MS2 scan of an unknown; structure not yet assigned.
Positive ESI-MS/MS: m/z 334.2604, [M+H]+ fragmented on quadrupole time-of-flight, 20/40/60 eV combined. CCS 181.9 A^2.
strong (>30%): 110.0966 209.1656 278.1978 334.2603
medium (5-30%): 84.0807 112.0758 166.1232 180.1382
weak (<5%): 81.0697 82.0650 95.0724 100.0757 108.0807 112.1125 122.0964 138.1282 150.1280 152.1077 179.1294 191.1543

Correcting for [M+H]+, the parent compound comes out at 334.2604 - 1.0073 = 333.2531 Da.
For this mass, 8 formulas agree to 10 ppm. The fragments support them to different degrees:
C18H31N5O +0.8 ppm, 99%
C15H32FN5O2 -2.6 ppm, 25%
C16H36N3O2P -4.2 ppm, 36%
Most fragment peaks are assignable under C18H31N5O, so it is kept (+0.8 ppm, RDBE 6).
How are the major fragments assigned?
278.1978 C14H24N5O+, loss of butene (C4H8)
209.1656 C12H21N2O+, loss of C6H11N3
180.1382 C11H18NO+, loss of C7H14N4
179.1294 C9H15N4+, loss of C9H17NO
166.1232 C10H16NO+, loss of C8H16N4
112.0758 C6H10NO+, loss of C12H22N4
110.0966 C7H12N+, loss of C11H20N4O
84.0807 C5H10N+, loss of C13H22N4O; tetrahydropyridinium (piperidine type)
82.0650 C5H8N+, loss of C13H24N4O
The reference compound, CC(C)(C)n1ncnc1CN1CCC(CN2CCCCC2=O)CC1, has the formula C18H31N5O.
